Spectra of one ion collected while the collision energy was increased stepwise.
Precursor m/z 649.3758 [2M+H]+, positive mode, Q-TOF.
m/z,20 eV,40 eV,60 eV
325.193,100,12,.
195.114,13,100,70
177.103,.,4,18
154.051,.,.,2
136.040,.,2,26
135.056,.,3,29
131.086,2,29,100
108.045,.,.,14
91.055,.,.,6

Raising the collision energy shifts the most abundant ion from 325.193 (C20H25N2O2+) to 131.086 (C10H11+).
formula	C20H24N2O2
smiles	CCCN(C(=O)c1cc(C)cc(O)n1)C1CCc2ccccc2C1
